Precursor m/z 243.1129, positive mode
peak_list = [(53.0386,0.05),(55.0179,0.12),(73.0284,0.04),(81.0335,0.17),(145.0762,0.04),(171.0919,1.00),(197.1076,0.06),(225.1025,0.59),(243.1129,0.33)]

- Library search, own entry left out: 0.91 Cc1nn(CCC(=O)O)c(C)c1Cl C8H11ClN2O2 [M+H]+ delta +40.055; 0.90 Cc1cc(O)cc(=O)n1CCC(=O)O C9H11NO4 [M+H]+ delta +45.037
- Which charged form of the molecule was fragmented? [M+H]+
- Monoisotopic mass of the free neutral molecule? 242.1055
- Formula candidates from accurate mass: C14H14N2O2 (+0.4 ppm), C7H14N8S (-2.4 ppm), C6H18N4O4S (+3.1 ppm); 9 CHNOPSFCl formulas within 5 ppm
- What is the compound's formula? C14H14N2O2
- Precursor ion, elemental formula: C14H15N2O2+
- Characteristic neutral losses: H2O (water) to 225.1025
- Output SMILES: O=C(O)C1CCC1n1cc(-c2ccccc2)cn1
- Best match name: 2-(4-phenyl-1H-pyrazol-1-yl)cyclobutane-1-carboxylic acid
- Instrument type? Orbitrap ID-X
- CE: 20% (normalized)
